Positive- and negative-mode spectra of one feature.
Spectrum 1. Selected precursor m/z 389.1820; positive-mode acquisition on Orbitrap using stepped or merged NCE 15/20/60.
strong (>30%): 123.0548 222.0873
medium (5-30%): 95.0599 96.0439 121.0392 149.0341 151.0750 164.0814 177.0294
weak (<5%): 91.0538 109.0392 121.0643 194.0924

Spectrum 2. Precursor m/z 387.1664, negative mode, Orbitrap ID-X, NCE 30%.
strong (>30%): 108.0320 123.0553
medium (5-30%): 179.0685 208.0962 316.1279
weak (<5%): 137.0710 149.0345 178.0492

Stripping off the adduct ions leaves 388.1747 from 389.1820 as [M+H]+; 388.1737 from 387.1664 as [M-H]-.
{"formula": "C19H24N4O5", "fragments": "from the [M-H]- precursor, 316.1279 C16H18N3O4-; 149.0345 C7H5N2O2-; 123.0553 C6H7N2O-; 108.0320 C5H4N2O-", "name": "N-[(3,5-DIMETHOXYPHENYL)METHYL]-2-({5-[(ETHYLCARBAMOYL)AMINO]PYRIDIN-2-YL}OXY)ACETAMIDE", "smiles": "CCNC(=O)Nc1ccc(OCC(=O)NCc2cc(OC)cc(OC)c2)nc1"}
